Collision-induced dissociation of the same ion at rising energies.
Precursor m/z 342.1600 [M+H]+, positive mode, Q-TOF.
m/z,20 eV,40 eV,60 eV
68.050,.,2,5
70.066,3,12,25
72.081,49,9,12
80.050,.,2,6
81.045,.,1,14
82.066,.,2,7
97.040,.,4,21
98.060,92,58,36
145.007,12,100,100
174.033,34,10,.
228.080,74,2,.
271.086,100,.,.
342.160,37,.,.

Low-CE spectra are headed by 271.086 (C10H15N4O3S+); high-CE spectra are headed by 145.007 (C4H5N2O2S+).
1. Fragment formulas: 271.086 C10H15N4O3S+; 228.080 C9H14N3O2S+; 174.033 C5H8N3O2S+; 145.007 C4H5N2O2S+; 98.060 C5H8NO+; 97.040 C4H5N2O+; 81.045 C4H5N2+; 72.081 C4H10N+
2. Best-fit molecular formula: C14H23N5O3S
3. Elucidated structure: C=CCN(C)C(=O)NC1CCN(S(=O)(=O)c2cnn(C)c2)CC1
